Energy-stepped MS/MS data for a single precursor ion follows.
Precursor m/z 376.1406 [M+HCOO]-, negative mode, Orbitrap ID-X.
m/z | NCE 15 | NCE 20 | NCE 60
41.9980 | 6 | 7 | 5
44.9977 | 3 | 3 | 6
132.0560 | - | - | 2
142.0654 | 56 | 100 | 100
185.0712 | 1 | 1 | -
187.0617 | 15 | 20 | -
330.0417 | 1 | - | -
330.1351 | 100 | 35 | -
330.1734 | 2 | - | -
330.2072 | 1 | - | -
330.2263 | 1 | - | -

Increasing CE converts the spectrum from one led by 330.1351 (C19H16N5O-) to one led by 142.0654 (C10H8N-).
Fragment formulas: 330.1351 C19H16N5O-, 187.0617 C9H7N4O-, 142.0654 C10H8N-. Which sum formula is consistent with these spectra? C19H17N5O. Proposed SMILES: O=C(NCCc1nnc2ccccn12)Nc1cccc2ccccc12. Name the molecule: 1-naphthalen-1-yl-3-[2-([1,2,4]triazolo[4,3-a]pyridin-3-yl)ethyl]urea.
